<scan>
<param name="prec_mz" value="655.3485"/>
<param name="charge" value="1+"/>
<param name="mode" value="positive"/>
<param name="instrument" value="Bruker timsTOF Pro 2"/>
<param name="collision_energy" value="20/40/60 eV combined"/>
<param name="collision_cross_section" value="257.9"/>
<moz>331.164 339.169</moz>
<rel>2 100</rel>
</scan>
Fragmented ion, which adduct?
[2M+Na]+
Suggest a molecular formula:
C18H24N2O3
Which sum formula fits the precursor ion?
C36H48N4NaO6+
Determine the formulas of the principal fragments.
339.169 C18H24N2NaO3+
